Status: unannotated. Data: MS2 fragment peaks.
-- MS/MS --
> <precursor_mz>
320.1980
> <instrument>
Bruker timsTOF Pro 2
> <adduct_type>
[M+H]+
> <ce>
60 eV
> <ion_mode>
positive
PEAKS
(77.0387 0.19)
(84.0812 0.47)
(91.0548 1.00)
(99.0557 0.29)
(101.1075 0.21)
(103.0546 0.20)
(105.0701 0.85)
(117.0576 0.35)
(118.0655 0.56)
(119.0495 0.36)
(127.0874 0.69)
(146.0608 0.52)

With [M+H]+ as the ion type, we get M = 320.1980 - 1.0073 = 319.1907.
Only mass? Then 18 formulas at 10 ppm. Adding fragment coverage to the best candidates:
C17H25N3O3 +3.5 ppm, 100%
C11H26N7O2P +6.8 ppm, 71%
C12H23F2N7O -7.8 ppm, 71%
C10H22FN9O2 +8.4 ppm, 71%
C22H25NO -9.1 ppm, 79%
Note: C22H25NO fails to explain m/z 127.0874, but C17H25N3O3 accounts for it as C6H11N2O+.
Of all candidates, C17H25N3O3 explains the product ions best (+3.5 ppm, RDBE 7).
Proposed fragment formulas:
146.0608 C9H8NO+, loss of C8H18N2O2
127.0874 C6H11N2O+, loss of C11H15NO2
119.0495 C8H7O+, loss of C9H19N3O2
118.0655 C8H8N+, loss of C9H18N2O3
117.0576 C8H7N+, loss of C9H19N2O3
105.0701 C8H9+, loss of C9H17N3O3
99.0557 C4H7N2O+, loss of C13H19NO2
91.0548 C7H7+, loss of C10H19N3O3; benzyl/tropylium
84.0812 C5H10N+, loss of C12H16N2O3
Identified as 4-acetyl-N-{[2-(methoxymethyl)phenyl]methyl}-1,4-diazepane-1-carboxamide (C17H25N3O3); SMILES: COCc1ccccc1CNC(=O)N1CCCN(C(C)=O)CC1
